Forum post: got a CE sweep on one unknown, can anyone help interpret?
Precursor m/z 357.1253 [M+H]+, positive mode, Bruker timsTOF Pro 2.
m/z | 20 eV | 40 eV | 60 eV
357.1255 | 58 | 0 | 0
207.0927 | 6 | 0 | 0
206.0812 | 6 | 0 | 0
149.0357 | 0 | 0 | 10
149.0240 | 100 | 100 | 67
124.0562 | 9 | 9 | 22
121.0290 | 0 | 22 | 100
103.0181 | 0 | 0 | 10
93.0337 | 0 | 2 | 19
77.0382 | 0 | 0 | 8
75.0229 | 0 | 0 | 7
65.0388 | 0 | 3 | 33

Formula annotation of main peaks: 124.0562 C7H7FN+; 103.0181 C7H3O+; 93.0337 C6H5O+. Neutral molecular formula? C19H17FN2O4. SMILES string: CN(C(=O)c1ccc(C(=O)O)cc1)C1CCN(c2ccccc2F)C1=O. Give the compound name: 4-{[1-(2-fluorophenyl)-2-oxopyrrolidin-3-yl](methyl)carbamoyl}benzoic acid.
